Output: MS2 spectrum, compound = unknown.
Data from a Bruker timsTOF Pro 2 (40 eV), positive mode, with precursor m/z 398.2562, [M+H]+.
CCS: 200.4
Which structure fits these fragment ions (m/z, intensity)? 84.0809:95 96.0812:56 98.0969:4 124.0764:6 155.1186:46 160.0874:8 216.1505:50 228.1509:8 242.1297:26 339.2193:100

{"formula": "C22H31N5O2", "smiles": "CNC(=O)C1CCCCN1CC(=O)Nc1cc(C(C)(C)C)nn1-c1ccccc1"}
